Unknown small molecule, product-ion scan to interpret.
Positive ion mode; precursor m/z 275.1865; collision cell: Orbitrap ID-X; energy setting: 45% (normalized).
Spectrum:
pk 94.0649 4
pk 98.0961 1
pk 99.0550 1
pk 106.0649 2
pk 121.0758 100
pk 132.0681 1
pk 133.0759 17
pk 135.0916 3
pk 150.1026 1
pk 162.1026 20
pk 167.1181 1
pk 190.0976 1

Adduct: [M+H]+
Neutral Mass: 274.1794
Precursor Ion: C15H23N4O+
Fragments: 162.1026 C9H12N3+, 135.0916 C8H11N2+, 133.0759 C8H9N2+, 121.0758 C7H9N2+, 94.0649 C6H8N+
Formula: C15H22N4O
Rdbe: 7
Groups: amide, tertiary amine, pyridine
Smiles: Nc1ccnc2c1CN(CC(=O)NCC1CCC1)CC2
